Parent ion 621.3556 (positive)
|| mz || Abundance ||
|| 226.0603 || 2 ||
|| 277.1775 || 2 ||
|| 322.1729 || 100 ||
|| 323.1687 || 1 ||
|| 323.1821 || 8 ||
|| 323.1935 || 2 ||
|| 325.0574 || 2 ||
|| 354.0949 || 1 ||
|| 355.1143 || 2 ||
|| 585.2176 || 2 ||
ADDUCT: [2M+Na]+
FORMULA: C14H25N3O4
SMILES: CNC(=O)C(C)(C)CNC(=O)CN1CCCCC(O)C1=O
NAME: 3-[2-(3-hydroxy-2-oxoazepan-1-yl)acetamido]-N,2,2-trimethylpropanamide
INSTRUMENT: Bruker timsTOF Pro 2
COLLISION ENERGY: stepped 20/40/60 eV
